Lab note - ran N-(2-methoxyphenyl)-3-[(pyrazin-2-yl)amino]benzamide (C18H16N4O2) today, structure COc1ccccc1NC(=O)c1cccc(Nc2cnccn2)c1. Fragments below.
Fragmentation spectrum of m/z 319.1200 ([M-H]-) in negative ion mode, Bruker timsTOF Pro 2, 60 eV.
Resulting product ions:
134.025 (100)
169.064 (46)
168.056 (38)
193.051 (37)
90.034 (24)
118.029 (12)
107.036 (12)
258.067 (10)
